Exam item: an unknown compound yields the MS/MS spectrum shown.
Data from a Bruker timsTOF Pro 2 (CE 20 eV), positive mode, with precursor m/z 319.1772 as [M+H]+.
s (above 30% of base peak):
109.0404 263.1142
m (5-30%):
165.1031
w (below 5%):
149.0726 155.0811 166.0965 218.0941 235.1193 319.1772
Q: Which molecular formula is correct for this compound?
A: C16H22N4O3
Q: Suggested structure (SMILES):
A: C1(N(C(=O)c2cc(C)n(C(C)(C)C)n2)C2CC(=O)NC2=O)CC1
Q: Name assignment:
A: 1-tert-butyl-N-cyclopropyl-N-(2,5-dioxopyrrolidin-3-yl)-5-methyl-1H-pyrazole-3-carboxamide
